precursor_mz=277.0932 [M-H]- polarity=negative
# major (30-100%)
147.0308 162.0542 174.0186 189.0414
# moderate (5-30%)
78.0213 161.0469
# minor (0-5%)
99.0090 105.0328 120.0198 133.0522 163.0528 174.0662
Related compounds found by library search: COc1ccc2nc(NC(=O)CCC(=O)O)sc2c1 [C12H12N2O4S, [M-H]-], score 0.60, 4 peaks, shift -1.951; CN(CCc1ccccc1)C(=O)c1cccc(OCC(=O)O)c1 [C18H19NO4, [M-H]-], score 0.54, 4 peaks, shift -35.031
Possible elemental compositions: C7H15ClN8O2 (-0.6 ppm), C8H18F3N2O3P (-0.9 ppm), C11H17F2N2O2P (+3.3 ppm), C12H14N4O4 (-3.7 ppm), C7H17F3N4O2S (-7.0 ppm); 25 CHNOPSFCl formulas within 10 ppm
Determine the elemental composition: C12H14N4O4
Peak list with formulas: 189.0414 C8H5N4O2-, 161.0469 C7H5N4O-, 133.0522 C6H5N4-
functional_groups: carboxylic acid, amide, pyridine, imidazole
Compound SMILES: Cn1c(=O)n(C)c2nc(NC(=O)CCC(=O)O)ccc21
Instrument: Bruker timsTOF Pro 2
CE: 60 eV
Collision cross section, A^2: 170.6
